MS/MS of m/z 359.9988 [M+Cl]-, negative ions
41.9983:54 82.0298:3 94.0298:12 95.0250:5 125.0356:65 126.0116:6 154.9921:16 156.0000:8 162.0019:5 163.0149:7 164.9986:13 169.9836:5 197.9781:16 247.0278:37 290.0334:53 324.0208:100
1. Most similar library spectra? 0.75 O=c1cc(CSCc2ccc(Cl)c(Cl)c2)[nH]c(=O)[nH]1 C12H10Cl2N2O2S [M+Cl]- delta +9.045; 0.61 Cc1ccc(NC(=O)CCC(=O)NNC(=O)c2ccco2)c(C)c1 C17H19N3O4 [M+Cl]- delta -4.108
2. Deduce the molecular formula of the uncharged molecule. C13H12ClN3O3S
3. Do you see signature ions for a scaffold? 41.9983 = cyanate
4. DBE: 9
5. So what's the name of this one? N-(4-chlorophenyl)-2-{[(2,6-dioxo-1,2,3,6-tetrahydro-4-pyrimidinyl)methyl]sulfanyl}acetamide
6. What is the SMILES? O=C(CSCc1cc(=O)[nH]c(=O)[nH]1)Nc1ccc(Cl)cc1
7. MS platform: Orbitrap ID-X, MSn scans merged into one pseudo-MS2
8. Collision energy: stepped or merged NCE 15/20/40/60
